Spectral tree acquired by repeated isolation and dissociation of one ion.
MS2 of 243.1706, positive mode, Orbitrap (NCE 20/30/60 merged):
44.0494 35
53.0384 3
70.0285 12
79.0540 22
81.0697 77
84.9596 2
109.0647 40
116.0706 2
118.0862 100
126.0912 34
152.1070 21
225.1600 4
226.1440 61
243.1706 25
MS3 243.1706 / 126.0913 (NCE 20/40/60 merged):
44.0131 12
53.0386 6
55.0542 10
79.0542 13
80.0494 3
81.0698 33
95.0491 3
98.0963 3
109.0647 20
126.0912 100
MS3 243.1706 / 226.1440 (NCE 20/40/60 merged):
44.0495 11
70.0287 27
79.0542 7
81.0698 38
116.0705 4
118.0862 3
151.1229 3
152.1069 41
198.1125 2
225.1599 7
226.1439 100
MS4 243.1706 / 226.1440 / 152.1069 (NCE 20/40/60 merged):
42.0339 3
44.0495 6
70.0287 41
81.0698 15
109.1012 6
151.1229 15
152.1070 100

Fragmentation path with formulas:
C12H23N2O3+, minus C5H11NO2 gives C7H12NO+
C12H23N2O3+, minus H3N gives C12H20NO3+, minus C3H6O2 gives C9H14NO+
1. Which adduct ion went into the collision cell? [M+H]+
2. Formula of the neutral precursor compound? C12H22N2O3
3. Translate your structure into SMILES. CCOC(=O)C(C)NC(=O)C1CCCC1CN
